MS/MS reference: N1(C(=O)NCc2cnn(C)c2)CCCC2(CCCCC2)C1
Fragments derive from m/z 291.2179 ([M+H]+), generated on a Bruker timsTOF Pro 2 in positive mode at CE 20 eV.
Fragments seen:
peak_mz | Intensity | annotation
--- | --- | ---
83.0608 | 402 | C4H7N2+
95.0608 | 60 | C5H7N2+
152.1444 | 117 | C10H18N+
180.1390 | 1000 | C11H18NO+
209.1654 | 793 | C12H21N2O+
291.2188 | 56 | C16H27N4O+
